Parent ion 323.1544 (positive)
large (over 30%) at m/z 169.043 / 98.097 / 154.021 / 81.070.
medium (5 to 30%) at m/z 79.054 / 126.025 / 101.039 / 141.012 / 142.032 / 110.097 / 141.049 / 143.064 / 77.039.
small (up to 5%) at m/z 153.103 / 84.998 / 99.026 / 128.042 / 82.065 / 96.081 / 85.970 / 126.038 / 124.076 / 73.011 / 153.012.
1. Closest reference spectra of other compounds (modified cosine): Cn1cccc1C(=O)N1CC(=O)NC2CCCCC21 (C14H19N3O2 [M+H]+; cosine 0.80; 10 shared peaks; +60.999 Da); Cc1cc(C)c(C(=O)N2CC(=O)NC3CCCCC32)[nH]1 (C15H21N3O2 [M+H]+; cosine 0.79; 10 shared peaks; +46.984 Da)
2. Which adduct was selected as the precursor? [M+H]+
3. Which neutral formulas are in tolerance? C15H22N4O2S (+2.4 ppm), C12H20F6N2O (-2.7 ppm), C20H19FN2O (-3.2 ppm), C14H24ClFN2O3 (+3.6 ppm), C7H21ClF2N8O2 (+8.4 ppm); 39 CHNOPSFCl formulas within 10 ppm
4. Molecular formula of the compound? C15H22N4O2S
5. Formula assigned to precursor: C15H23N4O2S+
6. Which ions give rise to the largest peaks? 169.043 C7H9N2OS+, 154.021 C6H6N2OS+, 141.012 C5H5N2OS+, 126.025 C5H6N2S+, 110.097 C7H12N+, 98.097 C6H12N+, 81.070 C6H9+, 79.054 C6H7+
7. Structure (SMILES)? CCc1nc(NC(=O)N2CC(=O)NC3CCCCC32)sc1C
8. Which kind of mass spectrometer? Bruker timsTOF Pro 2
9. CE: 60 eV
10. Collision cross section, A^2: 183.4
